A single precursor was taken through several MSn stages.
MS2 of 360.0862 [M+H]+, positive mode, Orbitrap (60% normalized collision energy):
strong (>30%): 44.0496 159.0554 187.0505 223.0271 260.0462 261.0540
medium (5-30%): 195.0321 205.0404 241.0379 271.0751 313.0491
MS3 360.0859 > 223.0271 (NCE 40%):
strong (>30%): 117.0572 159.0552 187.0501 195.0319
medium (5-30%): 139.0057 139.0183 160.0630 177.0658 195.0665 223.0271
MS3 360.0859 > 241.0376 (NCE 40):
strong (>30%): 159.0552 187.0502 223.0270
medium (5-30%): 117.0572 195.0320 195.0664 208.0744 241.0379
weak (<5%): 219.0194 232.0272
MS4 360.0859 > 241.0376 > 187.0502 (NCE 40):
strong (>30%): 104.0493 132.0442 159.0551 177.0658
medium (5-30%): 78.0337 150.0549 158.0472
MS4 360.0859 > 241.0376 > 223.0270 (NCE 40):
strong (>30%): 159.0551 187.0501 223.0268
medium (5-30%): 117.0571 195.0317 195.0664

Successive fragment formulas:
C16H15ClN5O3+ -(C6H7N3O)-> C10H8ClN2O2+
Question: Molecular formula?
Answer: C16H14ClN5O3
Question: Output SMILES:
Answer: NC(=O)c1ccc(NC(=O)c2ccc(Cl)c(N3CCNC3=O)c2)cn1
